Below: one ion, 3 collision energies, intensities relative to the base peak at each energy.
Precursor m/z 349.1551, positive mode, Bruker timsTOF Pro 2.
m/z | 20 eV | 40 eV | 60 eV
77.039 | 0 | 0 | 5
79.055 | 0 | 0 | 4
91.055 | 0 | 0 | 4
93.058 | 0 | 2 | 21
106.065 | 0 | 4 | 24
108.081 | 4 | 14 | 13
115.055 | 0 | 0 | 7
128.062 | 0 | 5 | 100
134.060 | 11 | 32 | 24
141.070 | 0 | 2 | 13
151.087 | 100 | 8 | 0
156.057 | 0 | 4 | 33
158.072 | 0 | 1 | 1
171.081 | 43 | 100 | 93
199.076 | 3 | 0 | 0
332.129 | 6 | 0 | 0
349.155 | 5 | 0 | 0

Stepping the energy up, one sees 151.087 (C8H11N2O+) lose its lead to 128.062 (C10H8+).
{"adduct": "[M+H]+", "fragments": "171.081 C12H11O+, 156.057 C11H8O+, 151.087 C8H11N2O+, 141.070 C11H9+, 134.060 C8H8NO+, 128.062 C10H8+, 108.081 C7H10N+, 106.065 C7H8N+", "formula": "C21H20N2O3", "smiles": "COc1ccc2cccc(CC(=O)Nc3ccc(C(N)=O)c(C)c3)c2c1"}
